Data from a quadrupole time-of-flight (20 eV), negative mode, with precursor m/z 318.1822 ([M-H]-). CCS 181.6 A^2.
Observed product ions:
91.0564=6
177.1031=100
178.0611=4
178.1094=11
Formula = C17H25N3O3
Groups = amide, urea, benzene ring
Smiles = CC(NC(=O)NCC(=O)NCCc1ccccc1)C1CCCO1
Name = 2-({[1-(oxolan-2-yl)ethyl]carbamoyl}amino)-N-(2-phenylethyl)acetamide
